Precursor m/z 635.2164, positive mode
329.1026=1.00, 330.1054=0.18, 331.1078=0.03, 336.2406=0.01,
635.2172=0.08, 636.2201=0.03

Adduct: [2M+Na]+
Formula: C14H15FN4O3
Fragments: 329.1026 C14H15FN4NaO3+
Instrument: Bruker timsTOF Pro 2
Collision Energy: 20 eV
Ccs: 255.4
